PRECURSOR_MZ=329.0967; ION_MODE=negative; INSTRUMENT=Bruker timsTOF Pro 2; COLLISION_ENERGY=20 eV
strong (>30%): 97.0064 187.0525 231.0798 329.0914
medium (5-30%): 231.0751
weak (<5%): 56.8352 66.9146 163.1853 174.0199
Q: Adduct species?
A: [M-H]-
Q: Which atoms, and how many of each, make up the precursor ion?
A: C17H17N2O3S-
Q: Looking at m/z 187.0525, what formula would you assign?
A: C10H7N2O2-
Q: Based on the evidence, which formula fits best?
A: C17H18N2O3S
Q: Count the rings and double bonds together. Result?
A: 10
Q: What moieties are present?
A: amide, lactam, methoxy, benzene ring, thiophene
Q: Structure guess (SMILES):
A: C(=O)(Cc1cccs1)Nc1ccc2c(c1)CCC(=O)N2COC
